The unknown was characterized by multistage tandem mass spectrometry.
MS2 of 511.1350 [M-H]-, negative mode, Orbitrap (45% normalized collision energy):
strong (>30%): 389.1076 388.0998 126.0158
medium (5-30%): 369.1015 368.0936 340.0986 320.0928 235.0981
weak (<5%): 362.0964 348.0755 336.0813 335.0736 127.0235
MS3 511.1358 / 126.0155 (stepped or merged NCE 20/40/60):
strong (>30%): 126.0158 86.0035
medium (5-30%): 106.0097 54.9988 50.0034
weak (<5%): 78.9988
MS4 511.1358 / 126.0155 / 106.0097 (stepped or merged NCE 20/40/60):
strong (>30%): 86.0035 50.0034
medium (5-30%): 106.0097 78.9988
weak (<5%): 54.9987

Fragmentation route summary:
C24H21F2N6O3S-, minus C18H19N5O3S gives C6H2F2N-, minus FH gives C6HFN-
Q: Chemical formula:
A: C24H22F2N6O3S
Q: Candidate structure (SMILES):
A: CCN(C)S(=O)(=O)Nc1ccc(F)c(C(=O)c2c[nH]c3ncc(-c4cnc(C5CC5)nc4)cc23)c1F
